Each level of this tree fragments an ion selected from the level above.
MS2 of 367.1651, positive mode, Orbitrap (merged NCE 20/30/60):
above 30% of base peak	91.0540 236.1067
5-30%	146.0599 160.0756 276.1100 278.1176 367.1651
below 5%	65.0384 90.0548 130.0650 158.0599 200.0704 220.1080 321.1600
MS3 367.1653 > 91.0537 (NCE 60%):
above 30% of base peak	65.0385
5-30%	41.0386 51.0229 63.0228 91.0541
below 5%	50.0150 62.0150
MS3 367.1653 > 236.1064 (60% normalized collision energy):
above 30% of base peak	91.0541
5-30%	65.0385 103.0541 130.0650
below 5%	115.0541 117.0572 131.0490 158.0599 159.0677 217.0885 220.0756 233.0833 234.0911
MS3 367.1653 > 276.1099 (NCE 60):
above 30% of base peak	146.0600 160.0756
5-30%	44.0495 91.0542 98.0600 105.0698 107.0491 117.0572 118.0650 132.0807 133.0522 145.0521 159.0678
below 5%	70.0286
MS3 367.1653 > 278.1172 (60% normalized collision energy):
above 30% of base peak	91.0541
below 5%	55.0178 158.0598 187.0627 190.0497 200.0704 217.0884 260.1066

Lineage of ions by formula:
C21H23N2O4+ -(C14H16N2O4)-> C7H7+
C21H23N2O4+ -(C5H9NO3)-> C16H14NO+
C21H23N2O4+ -(C7H7)-> C14H16N2O4+
C21H23N2O4+ -(C3H7NO2)-> C18H16NO2+
Adduct	[M+H]+
Formula	C21H22N2O4
Smiles	CC(NC(=O)CCn1ccc2ccc(OCc3ccccc3)cc21)C(=O)O
